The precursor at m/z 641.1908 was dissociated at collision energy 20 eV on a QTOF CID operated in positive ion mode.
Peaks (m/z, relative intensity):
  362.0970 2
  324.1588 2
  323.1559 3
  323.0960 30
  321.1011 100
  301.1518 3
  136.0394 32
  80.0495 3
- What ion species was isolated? [2M+H]+
- what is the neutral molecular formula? C16H17ClN2O3
- What's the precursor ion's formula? C32H35Cl2N4O6+
- Peak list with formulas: 136.0394 C7H6NO2+
- Total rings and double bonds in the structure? 9
- Please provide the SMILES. CC(CNC(=O)Cn1ccccc1=O)Oc1ccc(Cl)cc1
